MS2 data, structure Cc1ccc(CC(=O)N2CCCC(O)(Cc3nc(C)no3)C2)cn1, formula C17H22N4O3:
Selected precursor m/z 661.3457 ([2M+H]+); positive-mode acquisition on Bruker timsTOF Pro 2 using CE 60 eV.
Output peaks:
• (96.0824 7)
• (134.0592 9)
• (139.0852 3)
• (180.1136 16)
• (198.1238 4)
• (331.1778 100)
CCS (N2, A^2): 233.6
